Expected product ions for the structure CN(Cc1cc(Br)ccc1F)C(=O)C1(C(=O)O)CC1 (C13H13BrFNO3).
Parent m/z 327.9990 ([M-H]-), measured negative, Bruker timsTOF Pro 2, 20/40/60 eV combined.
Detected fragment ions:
Minor [up to 5%]: 328.000 | Moderate [5 to 30%]: 172.940 | Major [over 30%]: 78.919; 284.009
Collision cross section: 232.2
